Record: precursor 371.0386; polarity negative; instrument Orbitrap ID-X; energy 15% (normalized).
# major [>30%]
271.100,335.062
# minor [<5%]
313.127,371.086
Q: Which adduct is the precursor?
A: [M+Cl]-
Q: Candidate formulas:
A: C14H13FN4O3S (-0.1 ppm), C11H18Cl2N6S (+0.4 ppm), C14H19ClFO4P (-0.5 ppm), C22H9FN2O (-2.1 ppm), C18H18Cl2O2 (+2.4 ppm); 55 CHNOPSFCl formulas within 5 ppm
Q: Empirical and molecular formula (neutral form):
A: C14H13FN4O3S
Q: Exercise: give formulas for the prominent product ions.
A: 335.062 C14H12FN4O3S-; 271.100 C14H12FN4O-
Q: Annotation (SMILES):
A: CN1c2ccc(NC(=O)c3cncc(F)c3)cc2N(C)S1(=O)=O
